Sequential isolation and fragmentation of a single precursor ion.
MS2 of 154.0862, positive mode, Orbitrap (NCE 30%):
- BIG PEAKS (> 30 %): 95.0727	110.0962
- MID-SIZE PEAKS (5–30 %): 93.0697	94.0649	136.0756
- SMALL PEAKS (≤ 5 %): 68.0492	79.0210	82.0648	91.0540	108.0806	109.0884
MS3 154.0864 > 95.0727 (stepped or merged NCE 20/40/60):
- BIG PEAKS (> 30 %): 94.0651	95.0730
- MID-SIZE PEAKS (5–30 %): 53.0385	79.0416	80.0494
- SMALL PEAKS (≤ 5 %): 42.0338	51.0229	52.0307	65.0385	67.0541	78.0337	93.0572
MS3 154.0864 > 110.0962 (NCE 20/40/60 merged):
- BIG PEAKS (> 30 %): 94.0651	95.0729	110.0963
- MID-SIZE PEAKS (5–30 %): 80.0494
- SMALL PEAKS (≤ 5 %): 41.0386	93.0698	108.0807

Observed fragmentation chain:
C8H12NO2+ -(C2H3O2)-> C6H9N+
C8H12NO2+ -(CO2)-> C7H12N+
Determine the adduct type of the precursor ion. [M+H]+. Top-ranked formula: C8H11NO2. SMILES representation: Cc1cc(C(=O)O)c(C)n1C.
